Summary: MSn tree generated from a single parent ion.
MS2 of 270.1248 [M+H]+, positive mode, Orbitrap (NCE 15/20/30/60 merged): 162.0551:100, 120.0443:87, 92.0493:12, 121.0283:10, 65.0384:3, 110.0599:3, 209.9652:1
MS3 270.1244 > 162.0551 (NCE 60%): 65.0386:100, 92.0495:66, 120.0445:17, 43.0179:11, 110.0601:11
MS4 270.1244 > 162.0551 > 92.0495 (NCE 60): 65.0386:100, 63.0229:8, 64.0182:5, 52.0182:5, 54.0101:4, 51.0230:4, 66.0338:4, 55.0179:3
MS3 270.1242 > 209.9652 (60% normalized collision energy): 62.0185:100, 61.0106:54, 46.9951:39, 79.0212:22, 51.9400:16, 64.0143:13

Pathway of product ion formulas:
C15H16N3O2+ -(C6H8N2)-> C9H8NO2+ -(C3H2O2)-> C6H6N+
formula: C15H15N3O2
smiles: CC(=O)Nc1ccc(C(=O)Nc2ccccc2N)cc1
name: Tacedinaline
